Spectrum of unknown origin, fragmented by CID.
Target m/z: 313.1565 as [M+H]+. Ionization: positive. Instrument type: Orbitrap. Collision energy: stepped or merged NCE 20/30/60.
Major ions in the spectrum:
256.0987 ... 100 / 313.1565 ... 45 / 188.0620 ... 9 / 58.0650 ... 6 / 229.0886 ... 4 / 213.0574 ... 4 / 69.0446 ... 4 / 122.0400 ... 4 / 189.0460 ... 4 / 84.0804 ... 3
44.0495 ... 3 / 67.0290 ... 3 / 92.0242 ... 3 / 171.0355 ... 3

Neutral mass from [M+H]+: 313.1565 - 1.0073 = 312.1492 Da.
19 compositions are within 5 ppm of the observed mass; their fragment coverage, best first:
C16H17FN6 -2.1 ppm, 97%
C9H25N6O2PS -1.6 ppm, 96%
C8H21FN8O2S 0.0 ppm, 93%
C10H25ClN6OS -2.2 ppm, 91%
Tied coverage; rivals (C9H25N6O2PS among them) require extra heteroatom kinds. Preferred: C16H17FN6, -2.1 ppm, RDBE 11.
Top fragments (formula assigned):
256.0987 C13H11FN5+, loss of C3H7N
229.0886 C12H10FN4+, loss of C4H8N2
213.0574 C11H6FN4+, loss of C5H12N2
188.0620 C10H7FN3+, loss of C6H11N3
84.0804 C5H10N+, loss of C11H8FN5
69.0446 C3H5N2+, loss of C13H13FN4
58.0650 C3H8N+, loss of C13H10FN5
Final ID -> CN1CCN(c2nc(N)c(C#N)c(-c3ccc(F)cc3)n2)CC1 | C16H17FN6
